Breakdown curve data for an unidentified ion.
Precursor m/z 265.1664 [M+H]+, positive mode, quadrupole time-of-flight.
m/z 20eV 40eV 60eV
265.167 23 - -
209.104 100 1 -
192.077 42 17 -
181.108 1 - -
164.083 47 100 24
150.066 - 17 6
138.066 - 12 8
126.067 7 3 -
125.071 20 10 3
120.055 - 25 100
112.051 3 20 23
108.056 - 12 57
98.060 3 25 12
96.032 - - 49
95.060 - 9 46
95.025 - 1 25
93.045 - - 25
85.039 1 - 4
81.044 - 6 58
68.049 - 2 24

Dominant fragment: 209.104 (C9H13N4O2+) at low energy, 120.055 (C6H6N3+) at high energy.
fragments	209.104 C9H13N4O2+; 192.077 C9H10N3O2+; 164.083 C8H10N3O+; 150.066 C7H8N3O+; 138.066 C6H8N3O+; 120.055 C6H6N3+; 112.051 C4H6N3O+; 108.056 C5H6N3+
formula	C13H20N4O2
smiles	CC(C)COc1cncc(NCC2CCC(=O)N2)n1
